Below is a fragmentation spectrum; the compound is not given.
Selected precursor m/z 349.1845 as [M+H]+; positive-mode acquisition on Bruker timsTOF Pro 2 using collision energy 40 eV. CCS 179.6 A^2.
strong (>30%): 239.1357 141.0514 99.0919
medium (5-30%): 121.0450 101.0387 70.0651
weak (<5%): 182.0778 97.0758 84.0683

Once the [M+H]+ adduct is accounted for, M = 349.1845 - 1.0073 = 348.1772 Da.
The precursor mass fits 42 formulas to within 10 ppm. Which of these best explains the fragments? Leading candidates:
C13H20N10O2 +0.4 ppm, 100%
C18H22F2N4O +3.0 ppm, 100%
C11H19F3N10 +7.5 ppm, 100%
The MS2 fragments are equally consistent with C18H22F2N4O and with C13H20N10O2; C18H22F2N4O is the formula (+3.0 ppm, RDBE 9).
Peak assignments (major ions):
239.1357 C13H17F2N2+, loss of C5H6N2O
141.0514 C8H7F2+, loss of C10H16N4O
121.0450 C8H6F+, loss of C10H17FN4O
101.0387 C8H5+, loss of C10H18F2N4O
99.0919 C5H11N2+, loss of C13H12F2N2O
70.0651 C4H8N+, loss of C14H15F2N3O
Fragment-to-structure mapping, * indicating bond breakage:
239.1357 *CN1CCN(C(C)c2ccc(F)cc2F)CC1
141.0514 *C(C)c1ccc(F)cc1F
99.0919 *CN1CCN(*)CC1
Solution: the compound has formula C18H22F2N4O and SMILES CC(c1ccc(F)cc1F)N1CCN(Cc2nnc(C3CC3)o2)CC1.
